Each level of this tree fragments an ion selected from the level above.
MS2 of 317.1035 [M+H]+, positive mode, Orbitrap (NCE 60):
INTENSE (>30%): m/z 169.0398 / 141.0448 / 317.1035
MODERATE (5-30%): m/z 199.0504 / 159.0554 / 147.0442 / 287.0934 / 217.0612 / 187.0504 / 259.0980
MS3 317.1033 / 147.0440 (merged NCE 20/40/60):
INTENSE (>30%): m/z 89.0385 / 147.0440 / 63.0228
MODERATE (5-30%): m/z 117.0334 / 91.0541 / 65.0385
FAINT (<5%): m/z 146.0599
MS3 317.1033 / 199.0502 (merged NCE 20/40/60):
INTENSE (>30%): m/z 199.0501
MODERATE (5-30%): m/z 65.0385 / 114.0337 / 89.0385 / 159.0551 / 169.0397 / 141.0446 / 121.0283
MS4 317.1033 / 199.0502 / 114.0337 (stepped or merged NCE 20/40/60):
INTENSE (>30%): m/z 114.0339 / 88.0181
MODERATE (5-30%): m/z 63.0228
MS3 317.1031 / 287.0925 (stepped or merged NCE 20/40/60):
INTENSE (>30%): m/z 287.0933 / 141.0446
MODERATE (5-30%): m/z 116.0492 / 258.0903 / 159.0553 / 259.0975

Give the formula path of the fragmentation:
C18H13N4O2+, minus CH2O gives C17H11N4O+
Question: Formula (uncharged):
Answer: C18H12N4O2
Question: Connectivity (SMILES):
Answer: c1ccc(-c2nc3nccc(-c4ccc5c(c4)OCO5)n3n2)cc1
